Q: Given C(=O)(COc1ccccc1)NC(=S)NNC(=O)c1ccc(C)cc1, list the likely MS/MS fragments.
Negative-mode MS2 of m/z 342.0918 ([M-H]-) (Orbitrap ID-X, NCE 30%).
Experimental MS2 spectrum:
mz,intensity,formula
57.975,49,CNS-
93.034,76,C6H5O-
112.981,16,C3HN2OS-
131.061,11,C8H7N2-
134.060,12,C8H8NO-
149.071,14,C8H9N2O-
159.055,20,
174.066,26,
175.050,100,
191.028,25,C9H7N2OS-
248.049,26,C11H10N3O2S-
308.103,98,
